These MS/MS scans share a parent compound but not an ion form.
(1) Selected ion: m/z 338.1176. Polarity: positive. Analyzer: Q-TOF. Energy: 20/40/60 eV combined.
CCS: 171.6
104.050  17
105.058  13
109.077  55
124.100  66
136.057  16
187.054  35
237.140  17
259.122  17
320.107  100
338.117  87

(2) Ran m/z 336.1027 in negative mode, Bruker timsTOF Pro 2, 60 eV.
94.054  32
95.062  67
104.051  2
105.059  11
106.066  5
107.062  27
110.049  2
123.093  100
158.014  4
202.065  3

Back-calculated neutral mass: 337.1103 from 338.1176 as [M+H]+, 337.1100 from 336.1027 as [M-H]-.
1. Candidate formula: C15H19N3O4S
2. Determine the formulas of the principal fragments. from the [M+H]+ precursor, 320.107 C15H18N3O3S+, 124.100 C7H12N2+, 109.077 C6H9N2+, 105.058 C7H7N+, 104.050 C7H6N+
3. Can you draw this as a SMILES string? CCn1nc(C)c(S(=O)(=O)Nc2ccc(C)c(C(=O)O)c2)c1C
4. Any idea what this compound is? 5-(1-ethyl-3,5-dimethyl-1H-pyrazole-4-sulfonamido)-2-methylbenzoic acid
